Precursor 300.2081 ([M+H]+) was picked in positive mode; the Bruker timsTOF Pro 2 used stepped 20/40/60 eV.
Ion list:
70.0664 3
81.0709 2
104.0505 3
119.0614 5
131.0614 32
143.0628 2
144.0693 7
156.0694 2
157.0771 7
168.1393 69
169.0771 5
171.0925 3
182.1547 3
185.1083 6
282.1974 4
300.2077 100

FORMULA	C18H25N3O
GROUPS	alcohol; tertiary amine; pyridine; piperidine
SMILES	C=CCCC(O)CN1CCCC(c2c[nH]c3ncccc23)C1
